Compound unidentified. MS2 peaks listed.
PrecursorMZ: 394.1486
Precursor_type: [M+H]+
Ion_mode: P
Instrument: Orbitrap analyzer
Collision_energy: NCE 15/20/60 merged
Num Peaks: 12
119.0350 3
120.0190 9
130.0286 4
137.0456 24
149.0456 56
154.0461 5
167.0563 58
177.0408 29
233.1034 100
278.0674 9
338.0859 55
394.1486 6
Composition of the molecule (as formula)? C18H18F3N5O2
Structure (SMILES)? CC(C)(C)n1ncc2c(=O)n(CC(=O)Nc3ccccc3C(F)(F)F)cnc21
